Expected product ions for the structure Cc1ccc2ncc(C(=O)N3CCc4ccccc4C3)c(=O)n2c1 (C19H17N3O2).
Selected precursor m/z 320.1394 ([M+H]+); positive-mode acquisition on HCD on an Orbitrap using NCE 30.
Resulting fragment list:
Product m/z,Abundance [%],Ion
119.060,5,C7H7N2+
132.081,100,C9H10N+
161.071,22,C9H9N2O+
187.050,95,C10H7N2O2+
189.066,90,C10H9N2O2+
320.139,21,C19H18N3O2+
